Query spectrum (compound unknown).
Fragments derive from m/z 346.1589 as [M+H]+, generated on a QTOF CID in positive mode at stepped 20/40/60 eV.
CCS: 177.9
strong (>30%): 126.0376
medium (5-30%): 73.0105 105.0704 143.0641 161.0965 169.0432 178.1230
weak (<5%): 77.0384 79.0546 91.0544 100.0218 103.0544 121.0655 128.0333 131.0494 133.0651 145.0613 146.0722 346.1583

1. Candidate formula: C18H23N3O2S
2. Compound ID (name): 3-{[1-(2-methoxyphenyl)cyclopropyl]methyl}-1-[1-(4-methyl-1,3-thiazol-2-yl)ethyl]urea
3. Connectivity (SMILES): COc1ccccc1C1(CNC(=O)NC(C)c2nc(C)cs2)CC1
